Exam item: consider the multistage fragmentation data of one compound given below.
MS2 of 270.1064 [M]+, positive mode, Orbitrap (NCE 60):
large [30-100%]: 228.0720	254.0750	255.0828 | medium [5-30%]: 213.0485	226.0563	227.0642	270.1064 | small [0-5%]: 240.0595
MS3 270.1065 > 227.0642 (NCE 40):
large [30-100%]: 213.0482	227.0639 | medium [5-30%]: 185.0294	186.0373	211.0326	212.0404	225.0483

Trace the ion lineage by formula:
C15H16N3S+ -(C2H5N)-> C13H11N2S+
Which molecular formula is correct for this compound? C15H16N3S+
Top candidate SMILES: c1(NC)ccc2nc3ccc(=[N+](C)C)cc-3sc2c1
